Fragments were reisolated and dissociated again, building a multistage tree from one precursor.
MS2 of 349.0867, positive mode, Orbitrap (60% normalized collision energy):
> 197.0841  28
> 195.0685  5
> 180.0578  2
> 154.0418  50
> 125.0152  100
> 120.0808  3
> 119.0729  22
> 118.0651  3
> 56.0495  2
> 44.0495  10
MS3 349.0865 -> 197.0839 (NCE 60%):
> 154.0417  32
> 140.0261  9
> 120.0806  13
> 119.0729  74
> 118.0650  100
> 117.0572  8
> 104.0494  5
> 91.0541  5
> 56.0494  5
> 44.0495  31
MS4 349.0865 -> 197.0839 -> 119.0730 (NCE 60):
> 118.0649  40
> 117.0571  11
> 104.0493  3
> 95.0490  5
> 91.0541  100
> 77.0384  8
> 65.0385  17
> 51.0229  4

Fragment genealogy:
C18H19Cl2N2O+ -(C8H5ClO)-> C10H14ClN2+ -(C2H5ClN)-> C8H9N+
adduct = [M+H]+
formula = C18H18Cl2N2O
smiles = O=C(Cc1ccc(Cl)cc1)N1CCN(c2ccc(Cl)cc2)CC1
